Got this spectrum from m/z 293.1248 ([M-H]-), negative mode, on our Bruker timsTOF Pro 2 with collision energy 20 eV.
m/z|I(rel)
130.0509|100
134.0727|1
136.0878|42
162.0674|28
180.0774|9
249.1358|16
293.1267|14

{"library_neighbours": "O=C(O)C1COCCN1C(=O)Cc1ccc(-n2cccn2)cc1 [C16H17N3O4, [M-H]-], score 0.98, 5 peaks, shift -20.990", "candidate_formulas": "C13H18N4O4 (-2.5 ppm), C11H17F3N4O2 (+5.8 ppm), C11H23N2O5P (-8.1 ppm); 24 CHNOPSFCl formulas within 10 ppm", "formula": "C13H18N4O4", "fragments": "162.0674 C8H8N3O-, 136.0878 C7H10N3-, 130.0509 C5H8NO3-", "smiles": "Cn1nc(C2CC2)nc1CC(=O)N1CCOCC1C(=O)O"}
